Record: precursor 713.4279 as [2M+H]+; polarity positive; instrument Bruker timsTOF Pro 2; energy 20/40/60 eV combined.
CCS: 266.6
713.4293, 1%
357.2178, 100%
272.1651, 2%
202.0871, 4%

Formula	C21H28N2O3
Name	1-[(4-{1-methyl-8-oxa-2-azaspiro[4.5]decane-2-carbonyl}phenyl)methyl]pyrrolidin-2-one
Smiles	CC1N(C(=O)c2ccc(CN3CCCC3=O)cc2)CCC12CCOCC2
